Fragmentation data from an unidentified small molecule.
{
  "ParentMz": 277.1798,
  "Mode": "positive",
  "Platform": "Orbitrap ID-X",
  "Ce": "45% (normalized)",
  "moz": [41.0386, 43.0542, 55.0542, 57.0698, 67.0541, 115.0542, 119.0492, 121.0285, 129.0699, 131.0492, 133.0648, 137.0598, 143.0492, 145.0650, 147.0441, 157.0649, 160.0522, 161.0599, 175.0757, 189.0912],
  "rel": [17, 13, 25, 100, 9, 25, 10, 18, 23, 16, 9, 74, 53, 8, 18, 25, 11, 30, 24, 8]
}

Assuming [M+H]+, subtracting the adduct gives 277.1798 - 1.0073 = 276.1725 Da for the neutral.
Even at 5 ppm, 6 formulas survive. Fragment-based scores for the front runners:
C17H24O3 -0.1 ppm, 85%
C12H25ClN4O +3.0 ppm, 46%
C11H25N4O2P +3.7 ppm, 35%
With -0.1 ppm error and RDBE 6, C17H24O3 fits the fragments better than the alternatives.
Can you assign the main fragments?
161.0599 C10H9O2+, loss of C7H16O
157.0649 C11H9O+, loss of C6H16O2
143.0492 C10H7O+, loss of C7H18O2
137.0598 C8H9O2+, loss of C9H16O
57.0698 C4H9+, loss of C13H16O3; butyl cation
Identified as CCCCCCCC(=O)C=Cc1ccc(O)c(OC)c1 (molecular formula C17H24O3).
Some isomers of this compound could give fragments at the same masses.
